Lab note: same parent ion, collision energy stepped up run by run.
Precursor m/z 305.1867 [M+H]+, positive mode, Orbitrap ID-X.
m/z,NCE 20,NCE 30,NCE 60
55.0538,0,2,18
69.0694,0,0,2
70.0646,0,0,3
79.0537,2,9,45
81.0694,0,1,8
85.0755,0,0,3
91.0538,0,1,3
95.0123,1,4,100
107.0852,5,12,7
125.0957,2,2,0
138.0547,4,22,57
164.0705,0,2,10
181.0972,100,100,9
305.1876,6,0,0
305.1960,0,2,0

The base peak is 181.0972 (C9H13N2O2+) when the collision energy is low and 95.0123 (C5H3O2+) when it is high.
Formula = C17H24N2O3
Smiles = O=C(CCC1CCCC1)N1CCN(C(=O)c2ccco2)CC1
